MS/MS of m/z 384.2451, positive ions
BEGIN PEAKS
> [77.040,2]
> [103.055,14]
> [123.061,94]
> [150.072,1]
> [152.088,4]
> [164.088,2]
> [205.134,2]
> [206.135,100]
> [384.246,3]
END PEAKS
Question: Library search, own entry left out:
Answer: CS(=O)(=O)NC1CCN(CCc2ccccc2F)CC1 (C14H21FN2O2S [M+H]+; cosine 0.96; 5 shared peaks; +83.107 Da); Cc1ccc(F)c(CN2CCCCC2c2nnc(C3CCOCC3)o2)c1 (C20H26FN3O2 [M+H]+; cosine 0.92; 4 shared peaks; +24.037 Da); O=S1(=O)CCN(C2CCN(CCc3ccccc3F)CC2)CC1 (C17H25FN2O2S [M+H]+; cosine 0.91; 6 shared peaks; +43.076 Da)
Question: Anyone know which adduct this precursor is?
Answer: [M+H]+
Question: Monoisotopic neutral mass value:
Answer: 383.2373
Question: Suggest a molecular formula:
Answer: C23H30FN3O
Question: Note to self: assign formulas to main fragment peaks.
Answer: 206.135 C13H17FN+; 152.088 C9H11FN+; 123.061 C8H8F+
Question: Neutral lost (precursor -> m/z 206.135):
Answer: C10H14N2O
Question: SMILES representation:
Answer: CN(C)C(=O)Cc1ccc(NC2CCN(CCc3ccc(F)cc3)CC2)cc1
Question: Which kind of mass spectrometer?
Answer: Bruker timsTOF Pro 2
Question: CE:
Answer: 40 eV
Question: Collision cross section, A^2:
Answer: 194.6
